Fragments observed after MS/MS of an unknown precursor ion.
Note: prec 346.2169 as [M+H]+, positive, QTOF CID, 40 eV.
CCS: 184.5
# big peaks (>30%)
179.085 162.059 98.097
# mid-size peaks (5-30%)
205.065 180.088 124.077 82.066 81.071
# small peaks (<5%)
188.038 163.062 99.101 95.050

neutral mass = 345.2086
fragments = 162.059 C6H12NO2S+; 124.077 C7H10NO+; 98.097 C6H12N+
formula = C16H31N3O3S
rdbe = 3
groups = sulfonamide, urea, piperidine
smiles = CC(CC1CCCCC1)NC(=O)N1CCC(CS(N)(=O)=O)CC1
name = N-[(2R)-1-cyclohexylpropan-2-yl]-4-(sulfamoylmethyl)piperidine-1-carboxamide
